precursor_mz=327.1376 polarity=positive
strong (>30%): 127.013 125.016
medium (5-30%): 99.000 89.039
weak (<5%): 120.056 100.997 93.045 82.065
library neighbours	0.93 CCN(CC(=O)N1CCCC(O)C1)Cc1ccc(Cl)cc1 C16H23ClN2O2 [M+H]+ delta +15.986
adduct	[M+H]+
candidate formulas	C15H19F5O2 (-0.6 ppm), C18H19ClN4 (+1.5 ppm), C13H19FN6OS (-6.7 ppm), C14H25F2O2PS (+6.8 ppm), C18H24ClFS (+9.8 ppm); 53 CHNOPSFCl formulas within 10 ppm
formula	C18H19ClN4
fragments	125.016 C7H6Cl+, 120.056 C6H6N3+, 89.039 C7H5+
smiles	Clc1ccc(CN2CCC(c3nnc4ccccn34)CC2)cc1
name	1-[(4-chlorophenyl)methyl]-4-{[1,2,4]triazolo[4,3-a]pyridin-3-yl}piperidine
instrument	Bruker timsTOF Pro 2
collision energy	60 eV
ccs	177.5
